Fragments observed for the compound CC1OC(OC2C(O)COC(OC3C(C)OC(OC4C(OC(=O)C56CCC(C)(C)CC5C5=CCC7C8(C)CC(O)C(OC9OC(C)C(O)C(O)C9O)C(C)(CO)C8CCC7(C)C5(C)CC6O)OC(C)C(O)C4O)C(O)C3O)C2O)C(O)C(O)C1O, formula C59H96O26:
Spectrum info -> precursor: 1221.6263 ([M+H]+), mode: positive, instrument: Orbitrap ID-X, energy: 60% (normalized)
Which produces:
83.0488=1000 85.0280=908 111.0438=572 119.0854=505 145.1011=462 71.0489=437 187.1481=332 95.0851=332 105.0698=305
